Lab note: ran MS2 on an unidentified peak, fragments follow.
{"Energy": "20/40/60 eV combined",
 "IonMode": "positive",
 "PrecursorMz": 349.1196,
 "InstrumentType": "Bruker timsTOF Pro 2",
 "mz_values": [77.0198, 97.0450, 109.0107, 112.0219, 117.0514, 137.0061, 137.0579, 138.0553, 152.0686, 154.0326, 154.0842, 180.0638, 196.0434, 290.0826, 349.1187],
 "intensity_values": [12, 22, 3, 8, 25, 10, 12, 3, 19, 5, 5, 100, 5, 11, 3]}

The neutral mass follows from [M+H]+ as 349.1196 - 1.0073 = 348.1123 Da.
Taking C15H19F3N2O2S from the 98 candidates at 10 ppm (+1.1 ppm error, RDBE 6).
Fragment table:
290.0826 C13H15F3NOS+, loss of C2H5NO
196.0434 C9H10NO2S+, loss of C6H10F3N
180.0638 C7H9F3NO+, loss of C8H11NOS
152.0686 C6H9F3N+, loss of C9H11NO2S
137.0579 C6H8F3+, loss of C9H12N2O2S
117.0514 C6H7F2+, loss of C9H13FN2O2S
112.0219 C5H6NS+, loss of C10H14F3NO2
97.0450 C6H6F+, loss of C9H14F2N2O2S
77.0198 C3H3F2+, loss of C12H17FN2O2S
Which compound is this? N-[3-oxo-1-(thiophen-2-yl)-3-[3-(trifluoromethyl)piperidin-1-yl]propyl]acetamide, C15H19F3N2O2S, SMILES C(C)(=O)NC(CC(=O)N1CCCC(C(F)(F)F)C1)c1cccs1.
